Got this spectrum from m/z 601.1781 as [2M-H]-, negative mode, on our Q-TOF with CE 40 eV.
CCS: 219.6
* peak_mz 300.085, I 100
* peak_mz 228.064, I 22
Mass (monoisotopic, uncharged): 301.0926
Formula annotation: C14H14F3NO3
Main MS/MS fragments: 300.085 C14H13F3NO3-, 228.064 C11H9F3NO-
Unsaturation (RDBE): 7
Q: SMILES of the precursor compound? O=C(O)CCNC(=O)C1CC1c1cccc(C(F)(F)F)c1
